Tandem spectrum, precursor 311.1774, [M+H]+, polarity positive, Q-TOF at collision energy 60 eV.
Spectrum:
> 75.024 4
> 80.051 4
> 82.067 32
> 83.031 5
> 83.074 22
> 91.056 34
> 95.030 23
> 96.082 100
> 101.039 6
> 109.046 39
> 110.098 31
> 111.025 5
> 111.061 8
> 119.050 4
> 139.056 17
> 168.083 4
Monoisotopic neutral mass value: 310.1693
What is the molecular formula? C16H23FN2O3
Groups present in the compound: carboxylic acid; tertiary amine; benzene ring; piperidine; aryl fluoride
Assigned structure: CN(CC(=O)O)C1CCN(CCOc2ccccc2F)CC1
